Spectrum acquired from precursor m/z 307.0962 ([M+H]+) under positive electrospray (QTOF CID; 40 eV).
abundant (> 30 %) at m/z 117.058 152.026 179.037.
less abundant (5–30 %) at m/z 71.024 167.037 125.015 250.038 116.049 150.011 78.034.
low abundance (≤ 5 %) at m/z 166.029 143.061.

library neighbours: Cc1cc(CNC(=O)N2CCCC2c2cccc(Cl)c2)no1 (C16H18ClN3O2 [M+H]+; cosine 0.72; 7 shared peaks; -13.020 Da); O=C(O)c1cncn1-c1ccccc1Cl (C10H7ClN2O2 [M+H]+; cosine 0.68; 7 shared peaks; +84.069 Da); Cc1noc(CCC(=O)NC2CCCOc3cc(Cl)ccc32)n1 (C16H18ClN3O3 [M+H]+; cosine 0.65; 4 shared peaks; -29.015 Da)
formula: C14H15ClN4O2
smiles: c1nc(=O)n(CC(=O)NC2CC2)n1-c1ccc(Cl)cc1C
